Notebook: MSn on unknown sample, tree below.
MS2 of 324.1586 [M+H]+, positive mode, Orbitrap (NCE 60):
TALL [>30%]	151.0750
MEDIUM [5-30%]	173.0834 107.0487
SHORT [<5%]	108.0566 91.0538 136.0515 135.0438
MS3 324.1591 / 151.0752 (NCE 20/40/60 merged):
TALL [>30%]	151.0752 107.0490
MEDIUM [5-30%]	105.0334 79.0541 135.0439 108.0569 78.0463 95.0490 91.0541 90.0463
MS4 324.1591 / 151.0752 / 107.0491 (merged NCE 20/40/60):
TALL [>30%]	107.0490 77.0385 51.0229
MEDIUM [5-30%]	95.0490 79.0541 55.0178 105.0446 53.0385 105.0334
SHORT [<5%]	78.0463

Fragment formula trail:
C20H22NO3+, minus C11H11NO gives C9H11O2+, minus C2H4O gives C7H7O+
1. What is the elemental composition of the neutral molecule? C20H21NO3
2. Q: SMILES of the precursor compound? c12ccccc1c(=O)cc(CCc1ccc(OC)c(OC)c1)n2C
